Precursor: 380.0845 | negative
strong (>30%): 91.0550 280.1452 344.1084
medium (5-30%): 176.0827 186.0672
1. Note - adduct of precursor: [M+Cl]-
2. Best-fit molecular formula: C17H19N3O3S
3. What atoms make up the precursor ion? C17H19ClN3O3S-
4. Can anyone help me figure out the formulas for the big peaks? 344.1084 C17H18N3O3S-; 280.1452 C17H18N3O-; 91.0550 C7H7-
5. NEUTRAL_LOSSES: ClH (hydrogen chloride) to 344.1084
6. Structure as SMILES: Cc1cc2c(cc1NC(=O)Cc1ccccc1)N(C)S(=O)(=O)N2C
7. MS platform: Orbitrap ID-X, MSn scans merged into one pseudo-MS2
8. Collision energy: NCE 15/20/40/60 merged
